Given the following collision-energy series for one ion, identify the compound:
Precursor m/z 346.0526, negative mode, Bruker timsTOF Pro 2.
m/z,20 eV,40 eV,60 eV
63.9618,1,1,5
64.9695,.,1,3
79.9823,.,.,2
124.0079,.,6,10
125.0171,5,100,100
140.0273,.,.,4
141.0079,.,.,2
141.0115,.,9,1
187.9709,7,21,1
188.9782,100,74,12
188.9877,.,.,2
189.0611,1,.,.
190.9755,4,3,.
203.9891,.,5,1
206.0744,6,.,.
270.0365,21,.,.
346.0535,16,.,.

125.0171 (C7H6Cl-) becomes the base peak at high energy, while 188.9782 (C7H6ClO2S-) holds that role at low energy.
How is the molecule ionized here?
[M-H]-
What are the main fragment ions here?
270.0365 C12H13ClNO2S-; 188.9782 C7H6ClO2S-; 187.9709 C7H5ClO2S-; 125.0171 C7H6Cl-
Empirical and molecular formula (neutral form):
C14H18ClNO5S
Suggested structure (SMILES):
COCC1(C(=O)O)CCCN1S(=O)(=O)c1ccc(Cl)c(C)c1
Annotated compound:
1-(4-chloro-3-methylbenzenesulfonyl)-2-(methoxymethyl)pyrrolidine-2-carboxylic acid
